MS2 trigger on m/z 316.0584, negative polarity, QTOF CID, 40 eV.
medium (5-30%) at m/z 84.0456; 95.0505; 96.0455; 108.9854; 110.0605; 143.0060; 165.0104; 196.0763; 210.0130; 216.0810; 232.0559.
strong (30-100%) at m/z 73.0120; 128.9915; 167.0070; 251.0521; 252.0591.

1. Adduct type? [M-H]-
2. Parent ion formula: C14H16ClFNO2S-
3. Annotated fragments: 252.0591 C13H12ClFNO-; 210.0130 C10H6ClFNO-; 167.0070 C9H5ClF-; 128.9915 C6H3ClF-; 73.0120 C3H5S-
4. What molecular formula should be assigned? C14H17ClFNO2S
5. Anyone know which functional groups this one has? amide; benzene ring; aryl fluoride; aryl chloride
6. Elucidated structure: CC(CS(C)=O)C(=O)NC1CC1c1ccc(Cl)c(F)c1
7. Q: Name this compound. N-[(1R,2S)-2-(4-chloro-3-fluorophenyl)cyclopropyl]-3-methanesulfinyl-2-methylpropanamide
